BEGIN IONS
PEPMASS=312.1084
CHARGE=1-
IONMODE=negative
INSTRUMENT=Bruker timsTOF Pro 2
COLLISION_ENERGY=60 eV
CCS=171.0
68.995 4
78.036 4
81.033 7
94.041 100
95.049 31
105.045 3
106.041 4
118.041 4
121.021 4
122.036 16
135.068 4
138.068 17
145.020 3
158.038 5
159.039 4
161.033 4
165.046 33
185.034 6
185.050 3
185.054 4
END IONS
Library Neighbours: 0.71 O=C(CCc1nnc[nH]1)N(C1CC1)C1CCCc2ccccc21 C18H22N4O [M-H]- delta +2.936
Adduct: [M-H]-
Neutral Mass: 313.1150
Candidate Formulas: C14H19NO7 (-1.5 ppm), C13H14F3N5O (+2.0 ppm), C7H16F5N5O3 (-5.3 ppm); 37 CHNOPSFCl formulas within 10 ppm
Formula: C13H14F3N5O
Fragments: 185.054 C8H7F2N2O-, 185.034 C8H4F3N2-, 161.033 C6H4F3N2-, 138.068 C6H8N3O-, 122.036 C5H4N3O-, 106.041 C5H4N3-, 94.041 C4H4N3-, 81.033 C5H5O-
Groups: methoxy; pyridine; pyrrolidine; trifluoromethyl
Smiles: COC1CN(c2ncccc2C(F)(F)F)CC1c1c[nH]nn1
Name: 2-[(3S,4S)-3-methoxy-4-(1H-1,2,3-triazol-4-yl)pyrrolidin-1-yl]-3-(trifluoromethyl)pyridine
